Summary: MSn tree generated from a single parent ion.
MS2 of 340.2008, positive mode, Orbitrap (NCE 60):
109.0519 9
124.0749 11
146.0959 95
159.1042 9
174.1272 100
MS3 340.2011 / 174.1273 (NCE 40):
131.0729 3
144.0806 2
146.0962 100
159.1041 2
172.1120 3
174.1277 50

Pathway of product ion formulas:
C20H26N3O2+, minus C8H10N2O2 gives C12H16N+
ADDUCT	[M+H]+
FORMULA	C20H25N3O2
SMILES	COc1ccccc1NC(=O)NCCc1ccc2c(c1)CCCN2C
